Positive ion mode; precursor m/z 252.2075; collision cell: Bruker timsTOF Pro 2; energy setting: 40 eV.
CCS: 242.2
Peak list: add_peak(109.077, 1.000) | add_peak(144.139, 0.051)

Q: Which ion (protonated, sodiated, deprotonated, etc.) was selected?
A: [M+H]+
Q: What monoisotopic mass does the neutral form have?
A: 251.1998
Q: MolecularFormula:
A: C14H25N3O
Q: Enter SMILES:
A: Cc1n[nH]c(C)c1CNCC1CCOC1C(C)C
Q: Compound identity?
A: [(3,5-dimethyl-1H-pyrazol-4-yl)methyl]({[(2R,3R)-2-(propan-2-yl)oxolan-3-yl]methyl})amine
